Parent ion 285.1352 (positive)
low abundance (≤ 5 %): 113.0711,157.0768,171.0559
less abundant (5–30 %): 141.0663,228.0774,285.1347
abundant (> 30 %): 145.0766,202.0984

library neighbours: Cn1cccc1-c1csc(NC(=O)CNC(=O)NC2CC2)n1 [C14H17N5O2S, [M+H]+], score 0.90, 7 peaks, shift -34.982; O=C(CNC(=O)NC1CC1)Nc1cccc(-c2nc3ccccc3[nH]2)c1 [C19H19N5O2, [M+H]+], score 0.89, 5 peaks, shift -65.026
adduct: [M+H]+
candidate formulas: C15H16N4O2 (+2.1 ppm), C8H13FN10O (+7.5 ppm), C12H20N4O2S (-9.8 ppm); 25 CHNOPSFCl formulas within 10 ppm
formula: C15H16N4O2
fragments: 228.0774 C12H10N3O2+; 202.0984 C11H12N3O+; 145.0766 C9H9N2+
groups: amide; urea; benzene ring; pyridine
smiles: C1CC1NC(=O)NCC(=O)Nc1cnc2ccccc2c1
instrument: Bruker timsTOF Pro 2
collision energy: 20 eV
ccs: 170.2
